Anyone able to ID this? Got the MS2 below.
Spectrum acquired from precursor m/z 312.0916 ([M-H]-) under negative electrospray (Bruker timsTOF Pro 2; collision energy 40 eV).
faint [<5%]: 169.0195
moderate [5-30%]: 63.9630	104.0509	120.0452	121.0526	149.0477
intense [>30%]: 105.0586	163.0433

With [M-H]- as the ion type, we get M = 312.0916 + 1.0073 = 313.0989.
10 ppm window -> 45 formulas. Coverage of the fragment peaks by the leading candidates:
C14H19NO5S +1.5 ppm, 100%
C8H20N5O4PS +4.8 ppm, 100%
C12H16FN5O2S -6.4 ppm, 100%
Tied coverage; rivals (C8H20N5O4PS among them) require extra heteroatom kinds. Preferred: C14H19NO5S, +1.5 ppm, RDBE 6.
Sub-formulas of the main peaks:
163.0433 C6H11O3S-, loss of C8H7NO2
120.0452 C7H6NO-, loss of C7H12O4S
105.0586 C7H7N-, loss of C7H11O5S
104.0509 C7H6N-, loss of C7H12O5S
63.9630 O2S-, loss of C14H18NO3
The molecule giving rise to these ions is c1(N(C)S(=O)(=O)CC2CCCCO2)ccc(C(=O)O)cc1 (C14H19NO5S).
